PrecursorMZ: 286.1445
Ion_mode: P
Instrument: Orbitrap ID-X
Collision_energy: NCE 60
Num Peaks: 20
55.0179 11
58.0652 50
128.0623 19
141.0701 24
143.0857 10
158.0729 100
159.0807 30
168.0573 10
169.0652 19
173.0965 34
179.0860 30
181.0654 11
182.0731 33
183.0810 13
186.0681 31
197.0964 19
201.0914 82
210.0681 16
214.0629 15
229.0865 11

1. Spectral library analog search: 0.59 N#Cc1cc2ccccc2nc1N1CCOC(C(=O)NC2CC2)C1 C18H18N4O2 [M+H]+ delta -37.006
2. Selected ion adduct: [M+H]+
3. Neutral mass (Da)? 285.1365
4. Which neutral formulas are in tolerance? C12H22F3NOS (-0.7 ppm), C17H19NO3 (+2.6 ppm), C7H20FN7O2S (-3.9 ppm); 12 CHNOPSFCl formulas within 5 ppm
5. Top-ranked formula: C17H19NO3
6. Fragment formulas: 201.0914 C13H13O2+; 158.0729 C11H10O+; 58.0652 C3H8N+
7. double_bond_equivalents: 9
8. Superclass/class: Galanthamine-type amaryllidaceae alkaloids
9. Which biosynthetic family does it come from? Alkaloids; Tyrosine alkaloids
10. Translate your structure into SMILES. COc1ccc2c3c1OC1CC(=O)C=CC31CCN(C)C2
11. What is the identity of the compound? Galanthaminone
12. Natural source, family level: Amaryllidaceae
